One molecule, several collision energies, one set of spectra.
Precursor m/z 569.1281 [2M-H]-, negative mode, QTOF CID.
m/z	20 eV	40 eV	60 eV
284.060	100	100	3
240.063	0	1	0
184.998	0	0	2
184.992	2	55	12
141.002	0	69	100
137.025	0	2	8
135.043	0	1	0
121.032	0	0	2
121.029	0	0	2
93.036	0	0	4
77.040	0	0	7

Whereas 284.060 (C12H14NO5S-) is the most intense fragment under gentle conditions, 141.002 (C6H5O2S-) prevails under harsh ones.
{"fragments": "284.060 C12H14NO5S-, 184.992 C7H5O4S-, 141.002 C6H5O2S-", "formula": "C12H15NO5S", "smiles": "CCC1(O)CN(S(=O)(=O)c2ccc(C(=O)O)cc2)C1"}
